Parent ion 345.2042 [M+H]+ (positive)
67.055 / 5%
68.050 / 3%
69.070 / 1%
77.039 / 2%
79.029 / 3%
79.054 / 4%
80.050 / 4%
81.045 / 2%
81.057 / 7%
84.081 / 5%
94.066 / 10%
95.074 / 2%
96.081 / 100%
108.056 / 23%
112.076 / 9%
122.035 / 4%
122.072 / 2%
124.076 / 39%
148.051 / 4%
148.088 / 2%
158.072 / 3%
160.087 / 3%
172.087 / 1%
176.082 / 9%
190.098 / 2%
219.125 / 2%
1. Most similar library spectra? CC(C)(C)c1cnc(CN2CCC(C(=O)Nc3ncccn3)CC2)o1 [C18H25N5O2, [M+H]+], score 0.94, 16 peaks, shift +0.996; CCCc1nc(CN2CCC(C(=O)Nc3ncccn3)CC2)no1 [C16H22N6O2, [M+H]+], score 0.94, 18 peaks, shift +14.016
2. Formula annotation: C17H24N6O2
3. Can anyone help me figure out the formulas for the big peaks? 176.082 C9H10N3O+, 124.076 C7H10NO+, 112.076 C6H10NO+, 108.056 C5H6N3+, 96.081 C6H10N+, 94.066 C6H8N+, 84.081 C5H10N+, 81.057 C5H7N+
4. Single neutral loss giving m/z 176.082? C8H15N3O
5. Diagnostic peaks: 84.081 = tetrahydropyridinium (piperidine type)
6. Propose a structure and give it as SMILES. CC(C)(C)c1noc(CN2CCC(C(=O)Nc3ncccn3)CC2)n1
7. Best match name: 1-[(3-tert-butyl-1,2,4-oxadiazol-5-yl)methyl]-N-(pyrimidin-2-yl)piperidine-4-carboxamide
8. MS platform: Bruker timsTOF Pro 2
9. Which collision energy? 60 eV
10. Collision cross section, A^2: 189.0
